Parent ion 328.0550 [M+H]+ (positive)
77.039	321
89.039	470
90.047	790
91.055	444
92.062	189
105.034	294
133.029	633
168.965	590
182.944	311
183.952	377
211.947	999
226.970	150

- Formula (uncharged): C14H18BrNO3
- Diagnostic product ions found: 105.034 = benzoyl, 77.039 = phenyl
- Top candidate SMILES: COc1c(Br)ccc(C)c1C(=O)NCC1CCCO1
- MS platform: Bruker timsTOF Pro 2
- Collision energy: 60 eV
- Collision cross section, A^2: 164.1
